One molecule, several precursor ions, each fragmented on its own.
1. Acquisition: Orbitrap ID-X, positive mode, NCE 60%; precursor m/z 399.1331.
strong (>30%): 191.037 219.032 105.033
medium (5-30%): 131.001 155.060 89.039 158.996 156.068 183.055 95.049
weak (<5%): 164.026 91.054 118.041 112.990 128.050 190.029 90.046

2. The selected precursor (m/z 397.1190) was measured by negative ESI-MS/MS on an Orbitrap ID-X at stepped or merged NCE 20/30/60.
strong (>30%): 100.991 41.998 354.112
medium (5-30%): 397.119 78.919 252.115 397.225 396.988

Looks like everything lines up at 398.1258 from 399.1331 as [M+H]+, 398.1263 from 397.1190 as [M-H]- neutral.
Q: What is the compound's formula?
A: C19H19ClN6O2
Q: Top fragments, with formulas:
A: from the [M+H]+ precursor, 219.032 C11H8ClN2O+, 191.037 C10H8ClN2+, 155.060 C10H7N2+, 105.033 C7H5O+, 89.039 C7H5+
Q: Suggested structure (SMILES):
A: Cn1ncc2c1CCN(C(=O)c1ccc(Cn3cc(Cl)cn3)cc1)C2C(N)=O
